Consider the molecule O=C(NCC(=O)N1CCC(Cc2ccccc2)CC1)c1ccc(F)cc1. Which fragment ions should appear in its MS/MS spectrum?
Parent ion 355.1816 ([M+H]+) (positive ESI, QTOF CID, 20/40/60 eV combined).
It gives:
- mz[91.0542]=8
- mz[95.0293]=15
- mz[117.0702]=3
- mz[123.0244]=55
- mz[152.0509]=4
- mz[176.1441]=100
- mz[180.0459]=7
Collision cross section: 193.0
